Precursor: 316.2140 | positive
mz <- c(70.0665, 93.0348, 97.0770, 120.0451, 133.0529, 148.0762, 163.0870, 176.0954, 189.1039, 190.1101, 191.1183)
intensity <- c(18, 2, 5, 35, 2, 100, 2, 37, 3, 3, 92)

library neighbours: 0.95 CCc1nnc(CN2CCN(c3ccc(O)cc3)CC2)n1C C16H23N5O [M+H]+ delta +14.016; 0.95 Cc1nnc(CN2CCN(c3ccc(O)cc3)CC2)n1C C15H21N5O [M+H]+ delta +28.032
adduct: [M+H]+
candidate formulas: C17H25N5O (+2.6 ppm), C17H33NS2 (+4.1 ppm), C14H29N5OS (-8.1 ppm); 10 CHNOPSFCl formulas within 10 ppm
formula: C17H25N5O
precursor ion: C17H26N5O+
groups: phenol; tertiary amine; aniline nitrogen; benzene ring; piperazine
name: 4-(4-{[4-methyl-5-(propan-2-yl)-4H-1,2,4-triazol-3-yl]methyl}piperazin-1-yl)phenol
smiles: CC(C)c1nnc(CN2CCN(c3ccc(O)cc3)CC2)n1C
instrument: Bruker timsTOF Pro 2
collision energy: 40 eV
ccs: 178.3
